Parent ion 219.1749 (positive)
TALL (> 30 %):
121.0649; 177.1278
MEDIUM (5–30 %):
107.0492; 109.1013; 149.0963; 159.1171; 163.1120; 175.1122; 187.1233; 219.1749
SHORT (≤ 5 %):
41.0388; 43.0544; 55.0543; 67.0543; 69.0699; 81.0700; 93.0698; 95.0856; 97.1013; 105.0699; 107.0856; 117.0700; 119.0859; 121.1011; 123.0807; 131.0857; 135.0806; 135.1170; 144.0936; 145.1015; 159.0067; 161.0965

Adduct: [M+H]+
Neutral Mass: 218.1671
Formula: C15H22O
Precursor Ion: C15H23O+
Class: Lipids and lipid-like molecules > Prenol lipids > Sesquiterpenoids
Np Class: Terpenoids > Sesquiterpenoids > Aristolane sesquiterpenoids
Name: Aristolone
Smiles: CC1CCCC2=CC(=O)C3C(C3(C)C)C21C
Instrument: Orbitrap ID-X
Collision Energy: NCE 30%
